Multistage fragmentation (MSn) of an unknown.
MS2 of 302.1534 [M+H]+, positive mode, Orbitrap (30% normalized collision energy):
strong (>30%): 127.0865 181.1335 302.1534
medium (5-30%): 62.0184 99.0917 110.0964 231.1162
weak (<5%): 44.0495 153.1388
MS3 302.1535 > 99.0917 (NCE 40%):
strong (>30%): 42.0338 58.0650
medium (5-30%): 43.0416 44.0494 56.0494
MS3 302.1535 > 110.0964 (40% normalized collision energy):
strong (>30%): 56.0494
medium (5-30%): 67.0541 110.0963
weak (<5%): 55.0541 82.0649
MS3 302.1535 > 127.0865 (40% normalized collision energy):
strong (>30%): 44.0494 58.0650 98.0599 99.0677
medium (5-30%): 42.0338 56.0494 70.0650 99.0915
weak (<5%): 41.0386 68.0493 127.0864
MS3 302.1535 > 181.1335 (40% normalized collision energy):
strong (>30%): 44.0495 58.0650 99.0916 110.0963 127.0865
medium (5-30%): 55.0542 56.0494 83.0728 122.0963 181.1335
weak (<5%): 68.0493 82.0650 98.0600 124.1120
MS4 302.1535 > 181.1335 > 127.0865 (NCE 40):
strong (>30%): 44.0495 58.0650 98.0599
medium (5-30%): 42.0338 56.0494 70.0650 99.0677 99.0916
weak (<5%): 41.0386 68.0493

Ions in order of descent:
C13H24N3O3S+ -(C8H13NO3S)-> C5H11N2+
C13H24N3O3S+ -(C6H12N2O3S)-> C7H12N+
C13H24N3O3S+ -(C7H13NO2S)-> C6H11N2O+
C13H24N3O3S+ -(C3H7NO2S)-> C10H17N2O+ -(C4H6)-> C6H11N2O+
Q: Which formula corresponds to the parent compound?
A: C13H23N3O3S
Q: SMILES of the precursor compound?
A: CN1CCC(N2CCC(NS(=O)(=O)C3CC3)CC2)C1=O
